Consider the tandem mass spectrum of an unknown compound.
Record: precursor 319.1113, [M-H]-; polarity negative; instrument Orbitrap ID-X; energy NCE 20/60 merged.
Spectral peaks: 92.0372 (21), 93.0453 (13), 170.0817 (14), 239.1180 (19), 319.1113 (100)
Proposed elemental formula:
C16H20N2O3S
Annotated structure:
c1cc(C(C)(C)C)cc(S(=O)(=O)Nc2cccnc2)c1OC
